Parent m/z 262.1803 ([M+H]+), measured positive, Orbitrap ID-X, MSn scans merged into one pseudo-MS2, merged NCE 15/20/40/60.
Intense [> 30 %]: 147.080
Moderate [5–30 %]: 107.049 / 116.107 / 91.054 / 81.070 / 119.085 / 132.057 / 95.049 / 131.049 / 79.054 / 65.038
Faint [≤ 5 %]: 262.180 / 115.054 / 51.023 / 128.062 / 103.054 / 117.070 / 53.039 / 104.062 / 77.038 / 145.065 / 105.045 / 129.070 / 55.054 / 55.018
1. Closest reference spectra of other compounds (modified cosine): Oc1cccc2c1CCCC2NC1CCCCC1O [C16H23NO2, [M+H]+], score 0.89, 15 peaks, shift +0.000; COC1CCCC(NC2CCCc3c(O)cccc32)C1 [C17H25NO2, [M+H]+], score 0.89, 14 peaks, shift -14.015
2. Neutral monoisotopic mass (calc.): 261.1729
3. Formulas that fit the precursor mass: C16H23NO2 (+0.6 ppm), C9H23N7S (-2.1 ppm), C13H24FNO3 (-3.8 ppm), C11H24ClN5 (+3.8 ppm)
4. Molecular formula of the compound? C16H23NO2
5. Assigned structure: Oc1ccc2c(c1)C(NC1CCC(O)CC1)CCC2
